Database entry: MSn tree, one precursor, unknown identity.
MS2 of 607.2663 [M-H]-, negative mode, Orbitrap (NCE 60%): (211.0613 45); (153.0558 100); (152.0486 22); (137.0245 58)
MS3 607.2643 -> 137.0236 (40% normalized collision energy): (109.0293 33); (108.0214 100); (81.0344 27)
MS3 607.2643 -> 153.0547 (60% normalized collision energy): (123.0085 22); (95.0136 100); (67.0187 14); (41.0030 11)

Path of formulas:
C33H39N2O9- -(C26H34N2O6)-> C7H5O3-
C33H39N2O9- -(C25H30N2O6)-> C8H9O3-
- Molecular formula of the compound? C33H40N2O9
- What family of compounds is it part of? Yohimbine alkaloids
- Output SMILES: C12CC(OC(=O)c3cc(OC)c(OC)c(OC)c3)C(OC)C(C(=O)OC)C1CC1c3[nH]c4cc(OC)ccc4c3CCN1C2
- Putative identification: reserpine
- Known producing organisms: Rauvolfia serpentina, Rauvolfia verticillata and 12 more
